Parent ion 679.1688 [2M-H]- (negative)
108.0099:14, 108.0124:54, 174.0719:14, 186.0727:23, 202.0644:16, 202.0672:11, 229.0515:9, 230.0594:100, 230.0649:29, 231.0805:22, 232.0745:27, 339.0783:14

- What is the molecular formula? C15H17FN2O4S
- Fragmentation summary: 202.0672 C12H9FNO-, 186.0727 C12H9FN-, 108.0124 C2H6NO2S-
- Identify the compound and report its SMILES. c1cc(F)c(C)cc1NC(=O)c1cc(S(=O)(=O)N(C)C)oc1C
- MS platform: Bruker timsTOF Pro 2
- Energy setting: 60 eV
- Collision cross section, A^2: 248.5
